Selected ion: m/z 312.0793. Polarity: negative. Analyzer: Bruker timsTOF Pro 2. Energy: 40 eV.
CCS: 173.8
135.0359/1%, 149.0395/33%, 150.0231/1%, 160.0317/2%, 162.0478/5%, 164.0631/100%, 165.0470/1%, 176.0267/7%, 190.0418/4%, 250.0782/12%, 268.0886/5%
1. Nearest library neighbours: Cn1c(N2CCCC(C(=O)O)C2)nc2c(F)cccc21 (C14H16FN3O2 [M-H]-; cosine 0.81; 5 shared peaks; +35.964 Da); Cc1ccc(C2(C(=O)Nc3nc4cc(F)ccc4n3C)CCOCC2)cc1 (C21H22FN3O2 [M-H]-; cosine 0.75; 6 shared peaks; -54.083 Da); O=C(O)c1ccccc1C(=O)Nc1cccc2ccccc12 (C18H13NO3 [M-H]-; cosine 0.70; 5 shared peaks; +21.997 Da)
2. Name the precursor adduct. [M-H]-
3. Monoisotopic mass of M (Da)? 313.0863
4. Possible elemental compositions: C17H16NO3P (-0.7 ppm), C10H20ClN3O4S (+0.9 ppm), C16H12FN3O3 (+1.0 ppm), C9H17F2N5OS2 (+7.4 ppm); 54 CHNOPSFCl formulas within 10 ppm
5. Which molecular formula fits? C16H12FN3O3
6. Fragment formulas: 268.0886 C15H11FN3O-; 250.0782 C15H9FN3-; 190.0418 C9H5FN3O-; 176.0267 C8H3FN3O-; 164.0631 C8H7FN3-; 162.0478 C8H5FN3-
7. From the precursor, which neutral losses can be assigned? CO2 (carbon dioxide) to 268.0886
8. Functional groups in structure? carboxylic acid; amide; benzene ring; imidazole; aryl fluoride
9. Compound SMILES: Cn1c(NC(=O)c2cccc(C(=O)O)c2)nc2cc(F)ccc21
